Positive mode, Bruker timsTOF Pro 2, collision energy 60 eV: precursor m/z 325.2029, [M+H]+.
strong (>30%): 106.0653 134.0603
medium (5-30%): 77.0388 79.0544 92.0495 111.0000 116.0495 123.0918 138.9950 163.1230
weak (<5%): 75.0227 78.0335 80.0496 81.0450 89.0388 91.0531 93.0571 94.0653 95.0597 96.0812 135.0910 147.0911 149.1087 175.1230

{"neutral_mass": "324.1950", "precursor_ion": "C19H25N4O+", "fragments": "134.0603 C8H8NO+, 123.0918 C7H11N2+, 106.0653 C7H8N+, 79.0544 C6H7+, 77.0388 C6H5+", "diagnostic_ions": "77.0388 = phenyl", "formula": "C19H24N4O", "rdbe": "10", "groups": "amide; tertiary amine; benzene ring; pyrrolidine; imidazole", "smiles": "NC(=O)c1cccc(CN2CCCC2c2nc3c([nH]2)CCCC3)c1"}
